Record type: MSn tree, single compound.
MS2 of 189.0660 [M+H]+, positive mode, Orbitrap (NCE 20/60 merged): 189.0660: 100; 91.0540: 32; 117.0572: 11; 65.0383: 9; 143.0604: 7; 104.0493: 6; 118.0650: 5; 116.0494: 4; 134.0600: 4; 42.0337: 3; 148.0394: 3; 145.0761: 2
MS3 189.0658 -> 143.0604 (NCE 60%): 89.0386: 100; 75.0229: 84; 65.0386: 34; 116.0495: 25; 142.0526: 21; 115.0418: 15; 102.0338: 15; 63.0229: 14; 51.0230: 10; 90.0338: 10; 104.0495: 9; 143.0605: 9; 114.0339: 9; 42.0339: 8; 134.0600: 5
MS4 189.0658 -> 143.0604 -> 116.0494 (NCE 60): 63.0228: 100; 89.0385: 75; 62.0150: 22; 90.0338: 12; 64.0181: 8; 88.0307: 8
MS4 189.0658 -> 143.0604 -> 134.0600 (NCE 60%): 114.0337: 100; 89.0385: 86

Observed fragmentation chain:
C10H9N2O2+ -(CH2O2)-> C9H7N2+ -(CHN)-> C8H6N+
Formula	C10H8N2O2
Smiles	O=C(O)c1cccc(-n2ccnc2)c1
Name	3-(1H-imidazol-1-yl)benzoic acid
